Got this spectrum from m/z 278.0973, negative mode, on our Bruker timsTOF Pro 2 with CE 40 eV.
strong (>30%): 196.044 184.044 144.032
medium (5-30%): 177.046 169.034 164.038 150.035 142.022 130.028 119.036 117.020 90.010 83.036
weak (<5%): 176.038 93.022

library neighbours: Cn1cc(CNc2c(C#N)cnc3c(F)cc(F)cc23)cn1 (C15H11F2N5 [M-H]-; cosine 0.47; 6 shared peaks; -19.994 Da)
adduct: [M-H]-
formula: C11H11F2N7
fragments: 196.044 C7H4F2N5-, 184.044 C6H4F2N5-, 177.046 C7H4FN5-, 169.034 C6H3F2N4-, 164.038 C6H3FN5-, 144.032 C6H2N5-, 119.036 C5H3N4-, 117.020 C5HN4-
smiles: FC(F)c1cc(NCCc2cc[nH]n2)n2ncnc2n1
name: 5-(difluoromethyl)-N-[2-(1H-pyrazol-3-yl)ethyl]-[1,2,4]triazolo[1,5-a]pyrimidin-7-amine
